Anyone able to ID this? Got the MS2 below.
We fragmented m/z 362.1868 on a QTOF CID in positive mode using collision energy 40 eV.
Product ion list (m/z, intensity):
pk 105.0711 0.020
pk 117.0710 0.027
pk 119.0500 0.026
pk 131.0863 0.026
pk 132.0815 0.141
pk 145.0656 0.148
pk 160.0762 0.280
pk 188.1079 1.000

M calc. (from [M+H]+): 362.1868 - 1.0073 = 361.1795 Da
Of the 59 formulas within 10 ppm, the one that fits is C22H23N3O2 (+1.4 ppm, RDBE 13).
Fragments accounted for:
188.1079 C12H14NO+, loss of C10H10N2O
160.0762 C10H10NO+, loss of C12H14N2O
145.0656 C10H9O+, loss of C12H15N3O
132.0815 C9H10N+, loss of C13H14N2O2
Explained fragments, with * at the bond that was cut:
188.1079 *CN1CCC2(C1)OCc1ccccc12
These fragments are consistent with 1'-{[3-(4-ethylphenyl)-1,2,4-oxadiazol-5-yl]methyl}-3H-spiro[2-benzofuran-1,3'-pyrrolidine], C22H23N3O2 (CCc1ccc(-c2noc(CN3CCC4(C3)OCc3ccccc34)n2)cc1).
